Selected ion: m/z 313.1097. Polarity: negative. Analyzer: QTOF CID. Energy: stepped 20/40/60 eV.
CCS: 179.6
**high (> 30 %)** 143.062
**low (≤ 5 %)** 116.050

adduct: [M-H]-
formula: C19H14N4O
fragments: 143.062 C9H7N2-
rdbe: 15
groups: urea; benzene ring; pyridine
smiles: O=C(Nc1cnc2ccccc2c1)Nc1cccc2cccnc12
